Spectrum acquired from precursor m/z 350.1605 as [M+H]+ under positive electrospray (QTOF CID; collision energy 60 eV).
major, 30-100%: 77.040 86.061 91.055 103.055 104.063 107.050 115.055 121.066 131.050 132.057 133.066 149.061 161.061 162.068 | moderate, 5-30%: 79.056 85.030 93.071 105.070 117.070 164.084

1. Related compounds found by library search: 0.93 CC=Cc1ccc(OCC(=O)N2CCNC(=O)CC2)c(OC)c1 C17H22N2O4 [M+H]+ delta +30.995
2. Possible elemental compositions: C14H19F4N5O (+1.9 ppm), C18H23NO6 (+2.0 ppm), C12H24F4N3O2P (-2.9 ppm), C14H25ClFN5S (+8.3 ppm); 54 CHNOPSFCl formulas within 10 ppm
3. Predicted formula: C18H23NO6
4. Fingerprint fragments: 91.055 = benzyl/tropylium, 77.040 = phenyl
5. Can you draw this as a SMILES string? CC=Cc1ccc(OCC(=O)N2CCOC(CC(=O)O)C2)c(OC)c1
